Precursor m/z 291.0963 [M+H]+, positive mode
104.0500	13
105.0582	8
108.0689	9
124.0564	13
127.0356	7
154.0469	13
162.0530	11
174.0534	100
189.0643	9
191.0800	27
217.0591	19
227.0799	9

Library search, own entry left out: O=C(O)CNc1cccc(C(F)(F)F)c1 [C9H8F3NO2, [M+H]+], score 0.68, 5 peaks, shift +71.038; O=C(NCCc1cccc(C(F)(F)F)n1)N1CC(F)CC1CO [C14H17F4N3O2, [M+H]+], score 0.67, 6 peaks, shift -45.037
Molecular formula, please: C12H13F3N2O3
PRECURSOR_FORMULA: C12H14F3N2O3+
How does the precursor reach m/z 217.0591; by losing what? C3H6O2
Any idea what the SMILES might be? CC(C(=O)O)C(=O)Nc1cccc(NCC(F)(F)F)c1
Can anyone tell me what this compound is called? 2-methyl-2-({3-[(2,2,2-trifluoroethyl)amino]phenyl}carbamoyl)acetic acid
Which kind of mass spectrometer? Bruker timsTOF Pro 2
Which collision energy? 40 eV
Collision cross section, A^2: 162.7
